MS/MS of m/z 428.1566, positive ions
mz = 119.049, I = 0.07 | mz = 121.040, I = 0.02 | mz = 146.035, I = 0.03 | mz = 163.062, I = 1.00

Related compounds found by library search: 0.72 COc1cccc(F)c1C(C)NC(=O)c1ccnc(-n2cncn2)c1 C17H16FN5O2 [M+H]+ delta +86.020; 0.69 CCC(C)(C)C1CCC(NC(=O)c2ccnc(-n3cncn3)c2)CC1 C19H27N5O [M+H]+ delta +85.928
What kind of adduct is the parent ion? [M+H]+
Possible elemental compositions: C20H21N5O6 (+0.3 ppm), C16H26FNO11 (+0.8 ppm), C22H28Cl2FNO2 (+2.8 ppm); 88 CHNOPSFCl formulas within 5 ppm
What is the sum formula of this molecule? C20H21N5O6
Label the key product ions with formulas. 163.062 C7H7N4O+, 119.049 C8H7O+
Based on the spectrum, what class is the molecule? Amino acids, peptides, and analogues
Inferred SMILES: C(Cc1ccc(C(=O)NC(CCC(=O)O)C(=O)O)cc1)c1c[nH]c2[nH]c(N)nc(=O)c12
Instrument: Orbitrap ID-X
Energy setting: NCE 60
